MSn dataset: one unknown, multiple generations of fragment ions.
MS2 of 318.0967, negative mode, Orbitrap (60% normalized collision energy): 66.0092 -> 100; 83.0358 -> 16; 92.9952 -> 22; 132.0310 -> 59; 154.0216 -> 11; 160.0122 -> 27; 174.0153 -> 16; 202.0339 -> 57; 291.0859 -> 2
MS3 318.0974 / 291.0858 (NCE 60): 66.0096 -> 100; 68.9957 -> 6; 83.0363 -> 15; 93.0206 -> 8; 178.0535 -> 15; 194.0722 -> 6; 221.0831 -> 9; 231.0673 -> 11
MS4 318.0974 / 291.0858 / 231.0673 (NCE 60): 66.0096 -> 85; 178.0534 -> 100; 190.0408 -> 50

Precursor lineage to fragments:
C15H11F3N5-, minus CHN gives C14H10F3N4-, minus F3H3 gives C14H7N4-
Ion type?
[M-H]-
Molecular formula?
C15H12F3N5
SMILES:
FC(F)(F)c1cc(NCC2Cc3ccccc32)n2ncnc2n1
